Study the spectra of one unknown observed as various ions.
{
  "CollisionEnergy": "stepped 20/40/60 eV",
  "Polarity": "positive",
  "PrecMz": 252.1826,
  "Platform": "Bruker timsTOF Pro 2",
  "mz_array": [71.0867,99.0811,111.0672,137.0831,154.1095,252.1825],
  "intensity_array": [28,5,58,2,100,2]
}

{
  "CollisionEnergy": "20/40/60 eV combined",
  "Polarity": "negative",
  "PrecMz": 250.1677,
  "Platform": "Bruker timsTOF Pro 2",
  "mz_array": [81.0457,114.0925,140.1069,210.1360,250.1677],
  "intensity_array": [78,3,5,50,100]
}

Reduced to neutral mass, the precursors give 251.1753 from 252.1826 as [M+H]+, 251.1750 from 250.1677 as [M-H]-.
Give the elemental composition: C12H21N5O
Key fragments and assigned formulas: from the [M-H]- precursor, 210.1360 C9H16N5O-; 140.1069 C8H14NO-
Proposed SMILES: n1nc(C(C)NC(=O)C(CC)CC)n(C2CC2)n1
